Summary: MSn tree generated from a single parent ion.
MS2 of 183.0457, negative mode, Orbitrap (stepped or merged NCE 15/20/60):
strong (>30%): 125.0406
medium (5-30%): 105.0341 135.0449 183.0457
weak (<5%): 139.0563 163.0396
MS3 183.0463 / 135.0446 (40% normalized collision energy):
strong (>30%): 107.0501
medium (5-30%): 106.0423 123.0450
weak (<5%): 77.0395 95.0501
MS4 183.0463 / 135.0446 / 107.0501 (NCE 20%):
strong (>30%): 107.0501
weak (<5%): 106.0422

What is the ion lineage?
C9H8FO3-, minus CHFO gives C8H7O2-, minus CO gives C7H7O-
- Name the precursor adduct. [M-H]-
- Which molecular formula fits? C9H9FO3
- Write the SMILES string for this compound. Cc1ccc(F)c(OCC(=O)O)c1
